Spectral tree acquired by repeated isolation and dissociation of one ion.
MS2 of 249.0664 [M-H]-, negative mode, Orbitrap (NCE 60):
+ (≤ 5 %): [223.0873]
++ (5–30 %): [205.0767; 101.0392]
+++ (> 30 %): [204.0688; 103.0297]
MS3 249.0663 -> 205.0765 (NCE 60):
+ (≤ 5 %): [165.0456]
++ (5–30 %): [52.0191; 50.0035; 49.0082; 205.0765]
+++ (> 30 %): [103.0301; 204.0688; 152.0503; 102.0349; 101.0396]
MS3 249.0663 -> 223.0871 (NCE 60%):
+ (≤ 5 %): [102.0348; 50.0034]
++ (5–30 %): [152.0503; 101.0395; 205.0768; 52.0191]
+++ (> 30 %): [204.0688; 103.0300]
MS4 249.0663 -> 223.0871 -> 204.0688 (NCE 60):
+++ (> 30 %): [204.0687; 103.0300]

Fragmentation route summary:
C15H9N2O2- -(CO2)-> C14H9N2-
formula	C15H10N2O2
smiles	O=C(O)c1cc(-c2cccnc2)nc2ccccc12
